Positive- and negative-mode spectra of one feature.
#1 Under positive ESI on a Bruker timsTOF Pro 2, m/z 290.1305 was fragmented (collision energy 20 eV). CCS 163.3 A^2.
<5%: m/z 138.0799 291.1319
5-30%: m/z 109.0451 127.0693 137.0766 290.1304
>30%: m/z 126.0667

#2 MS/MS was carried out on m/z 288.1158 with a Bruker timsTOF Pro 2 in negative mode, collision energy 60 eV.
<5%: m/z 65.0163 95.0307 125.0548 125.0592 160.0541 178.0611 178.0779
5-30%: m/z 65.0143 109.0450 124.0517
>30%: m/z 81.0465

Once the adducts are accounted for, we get 289.1232 from 290.1305 as [M+H]+; 289.1231 from 288.1158 as [M-H]-.
Formula: C15H16FN3O2
Fragments: from the [M+H]+ precursor, 137.0766 C9H10F+, 126.0667 C5H8N3O+, 109.0451 C7H6F+
Smiles: Cc1cc(NC(=O)C(C)Cc2cccc(F)c2)nc(=O)[nH]1
